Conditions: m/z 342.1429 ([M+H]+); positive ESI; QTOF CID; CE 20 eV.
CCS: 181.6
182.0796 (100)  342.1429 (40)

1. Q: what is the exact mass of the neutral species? 341.1351
2. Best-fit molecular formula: C16H18F3N3O2
3. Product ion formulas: 182.0796 C7H11F3NO+
4. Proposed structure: N#Cc1ccc(NC(=O)CCN2CCCC2C(O)C(F)(F)F)cc1
